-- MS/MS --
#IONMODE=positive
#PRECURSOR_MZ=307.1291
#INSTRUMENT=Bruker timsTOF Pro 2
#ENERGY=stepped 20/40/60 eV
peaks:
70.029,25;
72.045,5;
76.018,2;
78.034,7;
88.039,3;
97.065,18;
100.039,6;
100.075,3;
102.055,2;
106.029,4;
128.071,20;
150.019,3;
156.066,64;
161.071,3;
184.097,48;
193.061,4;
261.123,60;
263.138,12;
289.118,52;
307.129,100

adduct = [M+H]+
formula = C15H18N2O5
groups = carboxylic acid, amide, pyridine, morpholine
smiles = O=C(O)c1ccc(C(=O)N2CCOC3(CCOCC3)C2)cn1
name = 5-{1,9-dioxa-4-azaspiro[5.5]undecane-4-carbonyl}pyridine-2-carboxylic acid
